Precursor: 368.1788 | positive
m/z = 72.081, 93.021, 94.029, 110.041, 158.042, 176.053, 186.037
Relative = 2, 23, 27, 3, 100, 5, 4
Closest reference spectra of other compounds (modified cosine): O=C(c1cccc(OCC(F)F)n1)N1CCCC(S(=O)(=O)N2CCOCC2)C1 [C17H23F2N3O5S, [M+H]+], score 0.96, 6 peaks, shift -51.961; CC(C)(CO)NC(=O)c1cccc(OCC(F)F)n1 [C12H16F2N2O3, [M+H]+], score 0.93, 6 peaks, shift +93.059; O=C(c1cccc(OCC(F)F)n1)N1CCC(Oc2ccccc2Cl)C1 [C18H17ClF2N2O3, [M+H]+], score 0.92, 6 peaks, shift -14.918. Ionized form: [M+H]+. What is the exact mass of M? 367.1707. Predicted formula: C18H23F2N3O3. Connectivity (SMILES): C1CCN(C(=O)C2CCN(C(=O)c3cccc(OCC(F)F)n3)CC2)C1. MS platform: Bruker timsTOF Pro 2. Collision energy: 60 eV. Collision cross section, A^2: 181.5.
